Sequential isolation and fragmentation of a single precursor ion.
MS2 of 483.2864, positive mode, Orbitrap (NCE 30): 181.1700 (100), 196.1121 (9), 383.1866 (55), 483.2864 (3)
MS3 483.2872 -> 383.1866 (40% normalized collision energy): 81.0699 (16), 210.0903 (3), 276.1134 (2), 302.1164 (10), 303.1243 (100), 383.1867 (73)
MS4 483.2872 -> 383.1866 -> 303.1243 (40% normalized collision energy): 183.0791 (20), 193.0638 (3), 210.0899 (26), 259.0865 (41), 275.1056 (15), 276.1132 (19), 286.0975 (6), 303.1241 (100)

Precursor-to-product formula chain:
C29H35N6O+ -(C5H12N2)-> C24H23N4O+ -(C6H8)-> C18H15N4O+
Question: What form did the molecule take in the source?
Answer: [M+H]+
Question: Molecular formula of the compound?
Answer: C29H34N6O
Question: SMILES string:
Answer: CN1CCN(C2CCC(n3cc(-c4ccc(Oc5ccccc5)cc4)c4c(N)ncnc43)CC2)CC1
